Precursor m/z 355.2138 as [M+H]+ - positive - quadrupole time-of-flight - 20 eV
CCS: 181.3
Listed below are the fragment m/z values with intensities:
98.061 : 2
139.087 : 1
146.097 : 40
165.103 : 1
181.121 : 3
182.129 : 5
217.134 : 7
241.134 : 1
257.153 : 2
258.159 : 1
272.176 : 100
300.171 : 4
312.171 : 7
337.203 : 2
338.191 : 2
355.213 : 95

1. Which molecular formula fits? C20H26N4O2
2. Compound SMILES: Cc1cc(CN2CCN(C(=O)C3(c4cccnc4)CCCC3)CC2)no1
3. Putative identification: 1-[(5-methyl-1,2-oxazol-3-yl)methyl]-4-[1-(pyridin-3-yl)cyclopentanecarbonyl]piperazine
